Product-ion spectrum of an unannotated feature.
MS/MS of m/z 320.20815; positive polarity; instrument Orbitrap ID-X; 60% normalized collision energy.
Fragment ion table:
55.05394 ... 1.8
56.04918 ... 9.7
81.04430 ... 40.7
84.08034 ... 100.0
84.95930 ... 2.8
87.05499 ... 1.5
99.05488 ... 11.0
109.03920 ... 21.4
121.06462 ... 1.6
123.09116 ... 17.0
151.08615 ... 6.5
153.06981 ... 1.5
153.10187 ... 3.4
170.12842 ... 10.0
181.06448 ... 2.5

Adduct [M+H]+ -> M = 320.20815 - 1.0073 = 319.2009 Da
Only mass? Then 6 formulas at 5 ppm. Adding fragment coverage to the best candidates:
C16H25N5O2 +0.2 ppm, 97%
C16H33NOS2 +1.6 ppm, 48%
C11H26ClN9 +2.8 ppm, 74%
C13H26FN5O3 -3.4 ppm, 84%
C15H29NO6 +4.3 ppm, 48%
Chosen: C16H25N5O2. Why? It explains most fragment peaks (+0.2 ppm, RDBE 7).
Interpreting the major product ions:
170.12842 C8H16N3O+, loss of C8H10N2O
153.10187 C8H13N2O+, loss of C8H13N3O
151.08615 C8H11N2O+, loss of C8H15N3O
123.09116 C7H11N2+, loss of C9H15N3O2
109.03920 C5H5N2O+, loss of C11H21N3O
99.05488 C4H7N2O+, loss of C12H19N3O
84.08034 C5H10N+, loss of C11H16N4O2; tetrahydropyridinium (piperidine type)
81.04430 C4H5N2+, loss of C12H21N3O2
56.04918 C3H6N+, loss of C13H20N4O2
The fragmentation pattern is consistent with C(=O)(Cc1ccn(C(C)C)n1)N1CCCC(N2CCNC2=O)C1, formula C16H25N5O2.
